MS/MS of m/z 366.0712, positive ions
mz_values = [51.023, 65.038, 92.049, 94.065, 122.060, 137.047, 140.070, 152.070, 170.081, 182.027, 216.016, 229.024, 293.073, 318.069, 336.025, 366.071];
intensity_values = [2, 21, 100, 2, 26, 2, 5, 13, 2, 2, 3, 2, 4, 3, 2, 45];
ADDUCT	[M+H-H2O]+
FORMULA	C16H15F2N3O4S
FRAGMENTS	216.016 C8H6F2N2OS+; 152.070 C8H10NO2+; 140.070 C7H10NO2+; 122.060 C7H8NO+; 92.049 C6H6N+
SMILES	COc1ccnc(C[S+]([O-])c2nc3ccc(OC(F)F)cc3[nH]2)c1OC
NAME	pantoprazole
INSTRUMENT	Orbitrap ID-X
COLLISION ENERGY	stepped or merged NCE 20/45/60
